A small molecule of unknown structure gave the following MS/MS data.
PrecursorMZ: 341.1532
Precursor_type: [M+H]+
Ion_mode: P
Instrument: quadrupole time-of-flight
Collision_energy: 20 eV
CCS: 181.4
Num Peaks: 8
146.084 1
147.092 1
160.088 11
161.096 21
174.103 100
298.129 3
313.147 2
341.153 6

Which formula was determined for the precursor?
C17H18FN6O+
Elemental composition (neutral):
C17H17FN6O
Rings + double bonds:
12
Notes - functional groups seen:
amide, aniline nitrogen, benzene ring, aryl fluoride
Please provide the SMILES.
n1nc(C)n(-c2cc(NCC(=O)Nc3cccc(F)c3)ccc2C)n1
Record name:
N-(3-fluorophenyl)-2-{[4-methyl-3-(5-methyl-1H-1,2,3,4-tetrazol-1-yl)phenyl]amino}acetamide
